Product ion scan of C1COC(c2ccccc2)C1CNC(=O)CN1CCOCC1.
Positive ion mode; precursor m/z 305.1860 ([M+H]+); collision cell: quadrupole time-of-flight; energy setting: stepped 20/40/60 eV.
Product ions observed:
Low (0-5%): [143.086 [C11H11+]]
Mid (5-30%): [128.063 [C10H8+]]
High (30-100%): [100.076 [C5H10NO+] 157.098 [C7H13N2O2+] 305.186 [C17H25N2O3+]]
CCS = 171.2
